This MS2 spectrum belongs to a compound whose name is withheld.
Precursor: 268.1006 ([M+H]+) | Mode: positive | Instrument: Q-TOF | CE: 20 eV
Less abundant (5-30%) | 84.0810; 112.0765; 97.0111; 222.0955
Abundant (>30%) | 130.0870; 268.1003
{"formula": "C13H17NO3S", "smiles": "CC1(C(=O)O)CCN(C(=O)CCc2cccs2)C1"}
